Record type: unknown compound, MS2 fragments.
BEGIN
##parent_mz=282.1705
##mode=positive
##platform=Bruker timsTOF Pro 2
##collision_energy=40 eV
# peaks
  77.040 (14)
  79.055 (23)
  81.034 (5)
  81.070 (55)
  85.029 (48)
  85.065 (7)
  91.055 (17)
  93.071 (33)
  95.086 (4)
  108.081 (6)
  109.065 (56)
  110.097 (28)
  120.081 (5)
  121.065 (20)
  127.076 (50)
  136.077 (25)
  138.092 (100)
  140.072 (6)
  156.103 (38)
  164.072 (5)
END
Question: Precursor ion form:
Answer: [M+H-H2O]+
Question: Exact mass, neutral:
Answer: 299.1733
Question: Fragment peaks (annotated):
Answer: 156.103 C8H14NO2+, 138.092 C8H12NO+, 127.076 C7H11O2+, 110.097 C7H12N+, 109.065 C7H9O+, 93.071 C7H9+, 85.029 C4H5O2+, 81.070 C6H9+
Question: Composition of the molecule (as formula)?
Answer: C15H25NO5
Question: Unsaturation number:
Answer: 4
Question: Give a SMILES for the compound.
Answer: COCC1(C(=O)O)CCN(C(=O)CCC2CCC(C)O2)C1
